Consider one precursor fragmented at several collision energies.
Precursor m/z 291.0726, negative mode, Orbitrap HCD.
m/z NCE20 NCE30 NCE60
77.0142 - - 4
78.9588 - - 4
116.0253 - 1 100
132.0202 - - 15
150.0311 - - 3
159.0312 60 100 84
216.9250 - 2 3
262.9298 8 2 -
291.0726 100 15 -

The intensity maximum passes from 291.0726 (C12H11N4O5-) at low energy to 116.0253 (C6H2N3-) at high energy.
1. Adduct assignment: [M-H]-
2. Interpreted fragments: 159.0312 C7H3N4O-; 132.0202 C6H2N3O-; 116.0253 C6H2N3-
3. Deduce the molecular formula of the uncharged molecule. C12H12N4O5
4. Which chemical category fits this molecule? Pyrrolopyrimidine nucleosides and nucleotides
5. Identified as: Jaspamycin
6. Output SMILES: N#Cc1cn(C2OC(CO)C(O)C2O)c2nc[nH]c(=O)c12
